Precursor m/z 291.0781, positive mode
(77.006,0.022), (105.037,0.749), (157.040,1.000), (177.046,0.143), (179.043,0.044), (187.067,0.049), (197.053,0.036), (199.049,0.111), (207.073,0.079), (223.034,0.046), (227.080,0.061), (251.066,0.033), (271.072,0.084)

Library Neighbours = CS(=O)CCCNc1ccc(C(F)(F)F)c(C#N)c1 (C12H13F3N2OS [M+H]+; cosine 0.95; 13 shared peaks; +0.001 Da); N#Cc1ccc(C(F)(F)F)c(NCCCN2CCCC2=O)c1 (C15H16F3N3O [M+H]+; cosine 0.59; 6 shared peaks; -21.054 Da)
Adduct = [M+H]+
Candidate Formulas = C11H12F2N2O5 (-2.1 ppm), C12H13F3N2OS (+2.6 ppm), C17H10N2O3 (+5.8 ppm), C8H13F3N2O6 (-6.0 ppm), C9H20ClO6P (+7.7 ppm); 56 CHNOPSFCl formulas within 10 ppm
Formula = C12H13F3N2OS
Precursor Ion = C12H14F3N2OS+
Rdbe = 6
Smiles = C(CCNc1cc(C#N)ccc1C(F)(F)F)S(C)=O
Name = 3-[(3-methanesulfinylpropyl)amino]-4-(trifluoromethyl)benzonitrile
Instrument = Bruker timsTOF Pro 2
Collision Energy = 20 eV
Ccs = 160.8
